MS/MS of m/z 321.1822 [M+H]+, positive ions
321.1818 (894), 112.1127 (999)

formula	C17H24N2O4
groups	carboxylic acid; amide; tertiary amine; benzene ring; pyrrolidine
smiles	CCCN1CCCC1C(=O)NCCOc1ccc(C(=O)O)cc1
name	4-{2-[(1-propylpyrrolidin-2-yl)formamido]ethoxy}benzoic acid
instrument	Bruker timsTOF Pro 2
collision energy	20 eV
